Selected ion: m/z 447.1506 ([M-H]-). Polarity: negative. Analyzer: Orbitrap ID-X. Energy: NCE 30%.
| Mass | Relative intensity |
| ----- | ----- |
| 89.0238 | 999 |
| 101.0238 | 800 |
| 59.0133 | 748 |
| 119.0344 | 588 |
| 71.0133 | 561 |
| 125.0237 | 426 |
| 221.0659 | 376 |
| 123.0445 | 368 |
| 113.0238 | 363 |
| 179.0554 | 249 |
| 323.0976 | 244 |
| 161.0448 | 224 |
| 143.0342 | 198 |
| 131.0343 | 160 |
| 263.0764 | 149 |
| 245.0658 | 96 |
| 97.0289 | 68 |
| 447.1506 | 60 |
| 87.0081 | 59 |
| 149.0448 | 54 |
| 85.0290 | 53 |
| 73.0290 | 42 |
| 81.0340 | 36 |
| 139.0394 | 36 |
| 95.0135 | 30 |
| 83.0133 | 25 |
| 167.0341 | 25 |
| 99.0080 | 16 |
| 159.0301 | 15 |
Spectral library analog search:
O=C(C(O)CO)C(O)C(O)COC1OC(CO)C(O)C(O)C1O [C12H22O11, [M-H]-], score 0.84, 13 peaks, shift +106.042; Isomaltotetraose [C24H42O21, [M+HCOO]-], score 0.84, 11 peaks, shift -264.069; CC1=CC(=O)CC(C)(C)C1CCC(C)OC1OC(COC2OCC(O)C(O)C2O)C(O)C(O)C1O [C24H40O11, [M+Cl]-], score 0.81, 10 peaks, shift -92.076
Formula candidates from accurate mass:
C19H28O12 (-0.4 ppm), C21H31ClFO5P (-0.6 ppm), C15H27ClF6N2O4 (+3.4 ppm), C18H27Cl2FN6O2 (+5.0 ppm); 122 CHNOPSFCl formulas within 5 ppm
Molecular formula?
C19H28O12
Determine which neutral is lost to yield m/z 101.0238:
C15H22O9
Annotated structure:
Cc1cc(O)cc(OC2OC(COC3OC(CO)C(O)C(O)C3O)C(O)C(O)C2O)c1
Give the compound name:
Orcinol gentiobioside
Family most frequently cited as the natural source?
Hypoxidaceae
